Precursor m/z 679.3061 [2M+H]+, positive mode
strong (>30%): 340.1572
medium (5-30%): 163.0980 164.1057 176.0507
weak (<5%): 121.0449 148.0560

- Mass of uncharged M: 339.1495
- Molecular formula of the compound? C18H18FN5O
- 2D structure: Fc1ccc(-c2nc(CN3CCn4c(nnc4C4CC4)C3)co2)cc1
- MS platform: Bruker timsTOF Pro 2
- Which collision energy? stepped 20/40/60 eV
- Collision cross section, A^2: 248.1
